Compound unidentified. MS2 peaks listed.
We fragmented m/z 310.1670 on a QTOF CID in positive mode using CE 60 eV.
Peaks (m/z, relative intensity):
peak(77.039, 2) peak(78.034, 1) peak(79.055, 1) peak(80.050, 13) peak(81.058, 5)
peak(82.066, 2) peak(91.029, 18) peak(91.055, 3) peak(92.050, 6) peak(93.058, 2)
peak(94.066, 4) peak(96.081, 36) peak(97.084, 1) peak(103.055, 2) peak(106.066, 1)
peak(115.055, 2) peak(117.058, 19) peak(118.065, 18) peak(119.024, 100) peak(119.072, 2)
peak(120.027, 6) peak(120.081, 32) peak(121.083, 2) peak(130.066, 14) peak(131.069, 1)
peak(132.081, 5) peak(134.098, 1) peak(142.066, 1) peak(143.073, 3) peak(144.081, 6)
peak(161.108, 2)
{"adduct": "[M+H]+", "neutral_mass": "309.1590", "precursor_ion": "C17H20N5O+", "fragments": "120.081 C8H10N+; 119.024 C6H3N2O+; 96.081 C6H10N+", "formula": "C17H19N5O", "groups": "amide; tertiary amine; nitrile; pyridine; pyrrolidine", "smiles": "CN1CCC(CNC(=O)c2c[nH]c(C#N)c2)C1c1cccnc1"}
